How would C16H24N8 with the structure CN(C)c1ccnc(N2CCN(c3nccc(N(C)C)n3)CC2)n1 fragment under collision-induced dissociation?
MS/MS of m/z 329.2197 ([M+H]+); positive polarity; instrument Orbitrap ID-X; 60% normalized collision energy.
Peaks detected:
BIG PEAKS (over 30%)	165.1134
MID-SIZE PEAKS (5 to 30%)	191.1291 140.0817
SMALL PEAKS (up to 5%)	95.0602 97.0759
